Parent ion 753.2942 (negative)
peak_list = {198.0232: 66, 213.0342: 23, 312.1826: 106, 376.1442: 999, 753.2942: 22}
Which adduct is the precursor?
[2M-H]-
Formula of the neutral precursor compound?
C17H23N5O3S
Major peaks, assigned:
198.0232 C8H8NO3S-
Can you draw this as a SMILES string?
CCN1CCN(S(=O)(=O)c2ccc(C(=O)NC)cc2)CC1c1ncc[nH]1
Instrument:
Bruker timsTOF Pro 2
Which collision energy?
stepped 20/40/60 eV
CCS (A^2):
250.7
